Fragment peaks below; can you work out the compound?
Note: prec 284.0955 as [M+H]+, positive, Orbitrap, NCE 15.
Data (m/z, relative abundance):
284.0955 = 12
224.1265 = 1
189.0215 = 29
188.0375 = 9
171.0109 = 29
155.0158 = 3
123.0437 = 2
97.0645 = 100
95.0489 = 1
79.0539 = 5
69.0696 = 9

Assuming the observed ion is [M+H]+, M is 284.0955 - 1.0073 = 283.0882 Da.
13 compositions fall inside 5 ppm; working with C13H17NO4S (+1.4 ppm; RDBE 6).
So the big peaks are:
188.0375 C7H10NO3S+, loss of C6H8O
171.0109 C7H7O3S+, loss of C6H11NO
155.0158 C7H7O2S+, loss of C6H11NO2
97.0645 C6H9O+, loss of C7H9NO3S
79.0539 C6H7+, loss of C7H11NO4S
69.0696 C5H9+, loss of C8H9NO4S
Rough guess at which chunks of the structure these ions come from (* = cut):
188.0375 *NS(=O)(=O)c1ccccc1OC
171.0109 *S(=O)(=O)c1ccccc1OC
97.0645 *C(=O)C1CC1(C)C
79.0539 *c1ccccc1*
Verdict: (1S)-N-(2-methoxybenzenesulfonyl)-2,2-dimethylcyclopropane-1-carboxamide, formula C13H17NO4S, SMILES COc1ccccc1S(=O)(=O)NC(=O)C1CC1(C)C.
